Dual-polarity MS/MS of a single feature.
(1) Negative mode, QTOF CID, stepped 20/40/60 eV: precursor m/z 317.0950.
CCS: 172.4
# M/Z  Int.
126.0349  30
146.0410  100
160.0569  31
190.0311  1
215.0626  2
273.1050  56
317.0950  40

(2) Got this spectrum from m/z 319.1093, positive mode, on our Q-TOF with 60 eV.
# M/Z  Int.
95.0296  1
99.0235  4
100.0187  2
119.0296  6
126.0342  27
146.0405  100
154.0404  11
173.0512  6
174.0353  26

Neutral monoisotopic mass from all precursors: 318.1023 from 317.0950 as [M-H]-, 318.1020 from 319.1093 as [M+H]+.
Q: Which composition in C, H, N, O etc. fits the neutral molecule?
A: C16H15FN2O4
Q: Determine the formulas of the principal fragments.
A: from the [M+H]+ precursor, 174.0353 C10H5FNO+; 173.0512 C10H6FN2+; 146.0405 C9H5FN+; 126.0342 C9H4N+
Q: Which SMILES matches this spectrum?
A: O=C(O)CC1COCCN1C(=O)c1cc(F)cc2cccnc12
